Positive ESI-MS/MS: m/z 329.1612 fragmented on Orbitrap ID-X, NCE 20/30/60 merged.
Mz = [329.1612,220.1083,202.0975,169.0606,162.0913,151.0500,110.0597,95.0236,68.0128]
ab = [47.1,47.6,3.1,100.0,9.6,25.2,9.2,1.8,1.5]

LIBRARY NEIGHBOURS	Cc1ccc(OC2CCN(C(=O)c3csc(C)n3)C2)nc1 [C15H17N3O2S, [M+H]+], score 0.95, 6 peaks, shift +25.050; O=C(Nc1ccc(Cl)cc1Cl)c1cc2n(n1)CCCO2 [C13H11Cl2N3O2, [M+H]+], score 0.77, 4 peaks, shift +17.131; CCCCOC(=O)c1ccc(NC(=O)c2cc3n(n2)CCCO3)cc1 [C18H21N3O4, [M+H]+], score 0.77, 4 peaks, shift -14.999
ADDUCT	[M+H]+
CANDIDATE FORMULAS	C9H22ClFN8O2 (+0.3 ppm), C14H29FO3S2 (-0.9 ppm), C17H20N4O3 (+1.2 ppm), C13H24F3N2O2P (+3.6 ppm); 20 CHNOPSFCl formulas within 5 ppm
FORMULA	C17H20N4O3
FRAGMENTS	220.1083 C11H14N3O2+, 162.0913 C10H12NO+, 151.0500 C7H7N2O2+
SMILES	Cc1cccc(OC2CCN(C(=O)c3cc4n(n3)CCCO4)C2)n1
